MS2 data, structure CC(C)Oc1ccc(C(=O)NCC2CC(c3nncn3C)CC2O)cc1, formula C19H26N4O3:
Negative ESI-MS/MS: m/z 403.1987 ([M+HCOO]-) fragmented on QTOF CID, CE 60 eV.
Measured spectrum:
Masse 92.0264 Int. 0.25;
Masse 93.0349 Int. 0.29;
Masse 120.0219 Int. 0.09;
Masse 121.0661 Int. 0.03;
Masse 133.0655 Int. 0.05;
Masse 135.0330 Int. 0.26;
Masse 136.0410 Int. 0.03;
Masse 148.0415 Int. 0.22;
Masse 162.0555 Int. 0.15;
Masse 174.0542 Int. 0.05;
Masse 176.0722 Int. 1.00;
Masse 178.0881 Int. 0.33
